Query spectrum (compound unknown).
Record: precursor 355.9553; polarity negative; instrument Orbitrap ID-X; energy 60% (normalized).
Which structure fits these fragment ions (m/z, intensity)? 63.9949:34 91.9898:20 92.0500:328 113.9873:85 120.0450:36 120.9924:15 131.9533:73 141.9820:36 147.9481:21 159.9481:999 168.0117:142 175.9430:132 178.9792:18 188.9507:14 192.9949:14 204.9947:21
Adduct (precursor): [M-H]-
Assigned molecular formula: C14H9Cl2NO4S
Name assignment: Dotinurad
Predicted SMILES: O=C(c1cc(Cl)c(O)c(Cl)c1)N1CS(=O)(=O)c2ccccc21
